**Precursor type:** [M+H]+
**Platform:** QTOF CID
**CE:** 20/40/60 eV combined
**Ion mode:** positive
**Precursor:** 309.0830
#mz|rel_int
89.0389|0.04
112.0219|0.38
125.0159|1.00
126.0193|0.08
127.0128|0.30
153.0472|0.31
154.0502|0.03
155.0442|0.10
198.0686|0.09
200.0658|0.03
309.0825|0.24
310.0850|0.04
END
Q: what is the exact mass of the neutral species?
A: 308.0750
Q: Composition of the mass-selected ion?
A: C15H18ClN2OS+
Q: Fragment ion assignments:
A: 198.0686 C10H13ClNO+, 153.0472 C9H10Cl+, 125.0159 C7H6Cl+, 112.0219 C5H6NS+
Q: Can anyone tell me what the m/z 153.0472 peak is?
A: C9H10Cl+
Q: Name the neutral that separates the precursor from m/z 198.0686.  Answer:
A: C5H5NS
Q: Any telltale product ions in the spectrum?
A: 125.0159 = chlorobenzyl
Q: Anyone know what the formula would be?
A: C15H17ClN2OS
Q: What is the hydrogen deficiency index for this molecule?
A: 8
Q: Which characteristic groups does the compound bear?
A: amide; benzene ring; thiazole; aryl chloride
Q: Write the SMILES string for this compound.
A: CC(C)(C(=O)NCCc1nccs1)c1ccccc1Cl
Q: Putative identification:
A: 2-(2-chlorophenyl)-2-methyl-N-[2-(1,3-thiazol-2-yl)ethyl]propanamide
